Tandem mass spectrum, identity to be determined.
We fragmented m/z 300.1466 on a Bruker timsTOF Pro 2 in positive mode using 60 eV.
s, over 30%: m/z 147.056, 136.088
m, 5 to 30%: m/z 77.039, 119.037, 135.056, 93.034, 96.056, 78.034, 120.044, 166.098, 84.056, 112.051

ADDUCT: [M+H]+
FORMULA: C15H17N5O2
SMILES: Cc1nnc(C2OCCC2CNc2nc3ccccc3o2)[nH]1
